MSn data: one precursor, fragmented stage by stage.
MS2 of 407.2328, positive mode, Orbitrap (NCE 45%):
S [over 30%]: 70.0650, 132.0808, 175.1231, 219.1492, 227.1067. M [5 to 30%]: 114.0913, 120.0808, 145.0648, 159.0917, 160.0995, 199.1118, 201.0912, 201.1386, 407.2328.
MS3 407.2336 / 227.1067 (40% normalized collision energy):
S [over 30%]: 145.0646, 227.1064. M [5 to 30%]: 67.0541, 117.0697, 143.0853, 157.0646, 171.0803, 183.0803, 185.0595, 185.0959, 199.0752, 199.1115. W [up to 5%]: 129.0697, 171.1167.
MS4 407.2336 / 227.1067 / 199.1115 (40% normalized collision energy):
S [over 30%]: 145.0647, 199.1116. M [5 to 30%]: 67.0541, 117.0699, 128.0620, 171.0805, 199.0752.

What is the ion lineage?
C25H31N2O3+, minus C10H16N2O gives C15H15O2+, minus CO gives C14H15O+
Question: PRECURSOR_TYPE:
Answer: [M+H]+
Question: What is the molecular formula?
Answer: C25H30N2O3
Question: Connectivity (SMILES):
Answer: OC(COc1ccc2oc3c(c2c1)CCCC3)CN1CCN(c2ccccc2)CC1
